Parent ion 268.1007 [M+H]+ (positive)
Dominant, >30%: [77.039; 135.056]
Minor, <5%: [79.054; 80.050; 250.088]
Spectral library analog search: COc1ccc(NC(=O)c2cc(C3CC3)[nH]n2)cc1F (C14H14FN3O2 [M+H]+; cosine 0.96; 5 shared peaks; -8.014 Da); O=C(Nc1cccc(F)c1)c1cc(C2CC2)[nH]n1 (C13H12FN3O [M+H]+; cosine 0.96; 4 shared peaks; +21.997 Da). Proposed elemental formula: C11H11F2N5O. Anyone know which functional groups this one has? amide; pyrazole. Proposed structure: O=C(Nc1cnn(C(F)F)c1)c1cc(C2CC2)[nH]n1. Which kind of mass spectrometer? Bruker timsTOF Pro 2. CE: 40 eV. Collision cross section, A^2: 161.9.
